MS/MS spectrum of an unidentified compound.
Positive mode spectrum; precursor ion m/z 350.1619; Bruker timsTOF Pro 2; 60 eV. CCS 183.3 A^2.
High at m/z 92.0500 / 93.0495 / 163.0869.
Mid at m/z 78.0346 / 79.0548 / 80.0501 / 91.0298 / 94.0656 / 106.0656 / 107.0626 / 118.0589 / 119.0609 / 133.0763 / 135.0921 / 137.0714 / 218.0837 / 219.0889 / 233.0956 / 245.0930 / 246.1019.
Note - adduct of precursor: [M+H]+. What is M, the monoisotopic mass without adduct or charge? 349.1539. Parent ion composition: C19H20N5O2+. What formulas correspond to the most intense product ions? 163.0869 C9H11N2O+; 137.0714 C7H9N2O+; 135.0921 C8H11N2+; 119.0609 C7H7N2+; 80.0501 C5H6N+. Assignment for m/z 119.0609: C7H7N2+. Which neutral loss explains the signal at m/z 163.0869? C10H9N3O. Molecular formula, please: C19H19N5O2. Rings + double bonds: 13. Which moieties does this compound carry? amide, aniline nitrogen, benzene ring, pyridine, morpholine, pyrazole. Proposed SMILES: O=C(Nc1c[nH]nc1-c1ccccc1)c1cc(N2CCOCC2)ccn1.
